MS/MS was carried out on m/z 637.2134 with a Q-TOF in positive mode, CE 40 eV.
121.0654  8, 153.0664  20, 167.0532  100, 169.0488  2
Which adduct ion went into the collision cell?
[2M+H]+
Neutral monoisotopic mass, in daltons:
318.1038
Best-fit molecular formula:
C16H18N2O3S
What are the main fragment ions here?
167.0532 C9H11OS+, 153.0664 C7H9N2O2+
Anyone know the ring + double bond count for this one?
9
Write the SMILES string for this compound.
CC(c1ccc(S(C)=O)cc1)N(C)C(=O)c1ncccc1O
